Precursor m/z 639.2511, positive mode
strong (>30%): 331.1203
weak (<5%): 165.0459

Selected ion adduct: [2M+Na]+. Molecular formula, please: C14H20N4O2S. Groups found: urea; thiazole. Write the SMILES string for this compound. CCC(NC(=O)Nc1cc(C(C)(C)C)on1)c1nccs1. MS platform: Bruker timsTOF Pro 2. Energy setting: 20 eV. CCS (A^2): 266.7.
